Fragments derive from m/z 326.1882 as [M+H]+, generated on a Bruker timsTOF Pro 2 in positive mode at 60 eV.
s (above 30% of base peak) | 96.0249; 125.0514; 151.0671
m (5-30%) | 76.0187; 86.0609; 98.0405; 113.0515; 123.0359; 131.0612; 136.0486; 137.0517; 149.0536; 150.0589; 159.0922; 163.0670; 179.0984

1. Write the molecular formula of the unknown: C16H24FN3O3
2. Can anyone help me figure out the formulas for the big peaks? 179.0984 C10H12FN2+; 163.0670 C9H8FN2+; 159.0922 C10H11N2+; 151.0671 C8H8FN2+; 137.0517 C7H6FN2+; 125.0514 C6H6FN2+; 96.0249 C5H3FN+; 76.0187 C5H2N+
3. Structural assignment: Fc1cccnc1N1CC(COCC(=O)N(C)C)OC(C)(C)C1
4. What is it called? 2-{[4-(3-fluoropyridin-2-yl)-6,6-dimethylmorpholin-2-yl]methoxy}-N,N-dimethylacetamide
